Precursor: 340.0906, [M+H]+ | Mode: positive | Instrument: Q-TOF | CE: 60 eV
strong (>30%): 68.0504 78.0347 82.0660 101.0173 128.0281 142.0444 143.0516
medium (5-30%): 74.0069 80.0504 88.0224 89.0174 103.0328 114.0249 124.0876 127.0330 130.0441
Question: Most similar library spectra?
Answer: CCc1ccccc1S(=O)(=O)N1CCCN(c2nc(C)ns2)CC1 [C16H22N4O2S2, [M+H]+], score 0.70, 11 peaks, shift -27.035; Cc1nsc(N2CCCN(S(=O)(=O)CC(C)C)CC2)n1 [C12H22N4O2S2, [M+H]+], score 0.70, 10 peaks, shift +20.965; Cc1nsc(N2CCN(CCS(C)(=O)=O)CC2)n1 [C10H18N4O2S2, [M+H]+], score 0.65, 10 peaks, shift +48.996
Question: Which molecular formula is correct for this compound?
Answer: C13H17N5O2S2
Question: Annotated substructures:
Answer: sulfonamide; pyridine
Question: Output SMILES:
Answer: Cc1nsc(N2CCCN(S(=O)(=O)c3cccnc3)CC2)n1
